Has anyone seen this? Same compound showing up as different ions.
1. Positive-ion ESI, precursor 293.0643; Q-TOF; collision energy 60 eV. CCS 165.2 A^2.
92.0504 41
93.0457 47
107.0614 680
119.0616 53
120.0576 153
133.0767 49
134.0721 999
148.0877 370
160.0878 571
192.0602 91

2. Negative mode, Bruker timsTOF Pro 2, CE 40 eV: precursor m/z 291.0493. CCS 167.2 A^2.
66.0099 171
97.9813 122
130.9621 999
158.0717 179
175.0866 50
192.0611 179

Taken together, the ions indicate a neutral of 292.0570 from 293.0643 as [M+H]+, 292.0566 from 291.0493 as [M-H]-.
FORMULA: C11H12N6S2
FRAGMENTS: from the [M-H]- precursor, 192.0611 C9H10N3S-, 158.0717 C9H8N3-, 130.9621 C2HN3S2-, 97.9813 C2N3S-
SMILES: Cc1cc(C)n2cc(CSc3nnc(N)s3)nc2n1
